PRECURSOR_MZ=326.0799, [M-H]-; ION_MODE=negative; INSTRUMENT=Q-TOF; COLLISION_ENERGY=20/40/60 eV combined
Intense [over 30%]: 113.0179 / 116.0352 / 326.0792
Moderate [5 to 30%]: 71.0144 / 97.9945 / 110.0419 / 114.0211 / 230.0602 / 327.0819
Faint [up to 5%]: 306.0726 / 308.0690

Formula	C11H16F3N3O3S
Smiles	c1sc(NC(=O)N(CCC(F)(F)F)CC(O)CO)nc1C
